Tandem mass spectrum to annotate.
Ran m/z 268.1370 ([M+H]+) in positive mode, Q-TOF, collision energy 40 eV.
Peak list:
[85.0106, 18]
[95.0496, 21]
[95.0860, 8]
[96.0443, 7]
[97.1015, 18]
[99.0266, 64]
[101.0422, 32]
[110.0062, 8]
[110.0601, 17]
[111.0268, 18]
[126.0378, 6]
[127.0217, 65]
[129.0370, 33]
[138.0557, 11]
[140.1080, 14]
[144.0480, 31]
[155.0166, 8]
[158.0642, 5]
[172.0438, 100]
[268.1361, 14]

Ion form [M+H]+; neutral M computed as 268.1370 - 1.0073 = 267.1297.
Accurate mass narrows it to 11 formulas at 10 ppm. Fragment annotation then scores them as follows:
C14H21NO2S +1.6 ppm, 100%
C9H22ClN5S +4.8 ppm, 71%
C7H18FN7OS +7.4 ppm, 73%
In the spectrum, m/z 172.0438 is attributed to C7H10NO2S+ from C14H21NO2S, which C7H18FN7OS cannot reproduce.
best_formula=C14H21NO2S ppm_error=+1.6 rdbe=5
Assigned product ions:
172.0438 C7H10NO2S+, loss of C7H12
129.0370 C6H9OS+, loss of C8H13NO
127.0217 C6H7OS+, loss of C8H15NO
101.0422 C5H9S+, loss of C9H13NO2
99.0266 C5H7S+, loss of C9H15NO2
Bond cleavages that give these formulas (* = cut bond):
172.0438 *N1C(=O)CC2(CCSC2)C1=O
101.0422 *CC1(*)CCSC1
99.0266 *CC1(*)CCSC1
The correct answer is 7-(2-cyclopentylethyl)-2-thia-7-azaspiro[4.4]nonane-6,8-dione, C14H21NO2S, SMILES O=C1CC2(CCSC2)C(=O)N1CCC1CCCC1.
